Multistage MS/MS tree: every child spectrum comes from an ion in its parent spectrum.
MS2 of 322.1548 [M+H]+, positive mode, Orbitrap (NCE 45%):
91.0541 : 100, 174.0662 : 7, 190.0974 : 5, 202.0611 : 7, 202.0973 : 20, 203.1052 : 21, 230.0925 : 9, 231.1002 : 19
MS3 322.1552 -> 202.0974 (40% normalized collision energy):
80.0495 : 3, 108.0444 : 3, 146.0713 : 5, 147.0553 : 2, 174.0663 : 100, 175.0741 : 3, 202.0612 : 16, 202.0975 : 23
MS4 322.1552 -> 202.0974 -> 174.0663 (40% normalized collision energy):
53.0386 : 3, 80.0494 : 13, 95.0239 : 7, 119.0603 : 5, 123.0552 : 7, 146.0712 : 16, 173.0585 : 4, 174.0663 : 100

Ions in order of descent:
C19H20N3O2+ -(C8H8O)-> C11H12N3O+ -(C2H4)-> C9H8N3O+
FORMULA: C19H19N3O2
SMILES: c1ccc(COc2ccc(Nc3nccn(CC)c3=O)cc2)cc1
